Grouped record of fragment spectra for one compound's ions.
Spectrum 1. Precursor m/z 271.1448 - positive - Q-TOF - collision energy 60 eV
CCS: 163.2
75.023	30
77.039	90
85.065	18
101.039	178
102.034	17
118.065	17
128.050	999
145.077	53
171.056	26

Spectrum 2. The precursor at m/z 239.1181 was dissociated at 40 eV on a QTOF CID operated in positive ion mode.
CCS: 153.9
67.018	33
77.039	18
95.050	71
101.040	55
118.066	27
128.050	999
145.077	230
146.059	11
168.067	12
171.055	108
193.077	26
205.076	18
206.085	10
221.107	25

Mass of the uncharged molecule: 270.1375 from 271.1448 as [M+H]+; 270.1370 from 239.1181 as [M+H-CH3OH]+.
Which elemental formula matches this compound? C16H18N2O2. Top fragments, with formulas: from the [M+H-CH3OH]+ precursor, 171.055 C10H7N2O+, 145.077 C9H9N2+, 128.050 C9H6N+, 95.050 C6H7O+, 67.018 C4H3O+. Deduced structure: c1nc(NC(=O)CC2(OC)CCC2)cc2ccccc12.
